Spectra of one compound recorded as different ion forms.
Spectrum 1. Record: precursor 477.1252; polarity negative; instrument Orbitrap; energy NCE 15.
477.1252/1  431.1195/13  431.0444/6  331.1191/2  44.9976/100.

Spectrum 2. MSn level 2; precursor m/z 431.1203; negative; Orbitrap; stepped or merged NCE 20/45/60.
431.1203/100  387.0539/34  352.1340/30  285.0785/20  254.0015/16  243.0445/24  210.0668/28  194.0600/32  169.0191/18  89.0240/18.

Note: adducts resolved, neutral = 432.1270 from 477.1252 as [M+HCOO]-, 432.1276 from 431.1203 as [M-H]-.
Which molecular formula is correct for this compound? C22H25ClN2O3S. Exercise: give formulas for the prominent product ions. from the [M-H]- precursor, 352.1340 C21H21ClN2O-. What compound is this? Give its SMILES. Clc1ccccc1CN(c1ccc(C(=O)NC2CC3CCC2C3)cc1)S(C)(=O)=O.
